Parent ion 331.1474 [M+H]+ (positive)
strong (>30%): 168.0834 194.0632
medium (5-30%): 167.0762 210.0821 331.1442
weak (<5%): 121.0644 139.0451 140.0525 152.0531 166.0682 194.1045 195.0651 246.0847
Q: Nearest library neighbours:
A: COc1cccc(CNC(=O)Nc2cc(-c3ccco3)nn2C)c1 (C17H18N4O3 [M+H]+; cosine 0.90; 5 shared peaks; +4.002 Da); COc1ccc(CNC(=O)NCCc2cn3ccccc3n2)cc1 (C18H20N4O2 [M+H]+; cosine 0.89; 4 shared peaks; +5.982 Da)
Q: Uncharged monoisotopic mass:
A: 330.1402
Q: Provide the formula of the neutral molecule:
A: C18H22N2O2S
Q: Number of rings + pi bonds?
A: 9
Q: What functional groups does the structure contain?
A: amide, methoxy, benzene ring, thiophene
Q: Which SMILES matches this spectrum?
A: CCN1CCCc2cc(C(=O)NCc3cccc(OC)c3)sc21
Q: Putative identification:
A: 7-ETHYL-N-[(3-METHOXYPHENYL)METHYL]-4H,5H,6H,7H-THIENO[2,3-B]PYRIDINE-2-CARBOXAMIDE
Q: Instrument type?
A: Orbitrap ID-X
Q: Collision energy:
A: NCE 30
